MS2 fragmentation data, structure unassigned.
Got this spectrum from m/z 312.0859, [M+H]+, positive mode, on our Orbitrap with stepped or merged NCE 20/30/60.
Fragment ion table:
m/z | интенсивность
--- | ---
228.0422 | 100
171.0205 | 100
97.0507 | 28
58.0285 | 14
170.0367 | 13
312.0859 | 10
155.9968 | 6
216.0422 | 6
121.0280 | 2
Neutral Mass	311.0785
Precursor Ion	C12H15ClN5O3+
Formula	C12H14ClN5O3
Smiles	COc1cc(CNc2ncn[nH]2)cc(Cl)c1OCC(N)=O
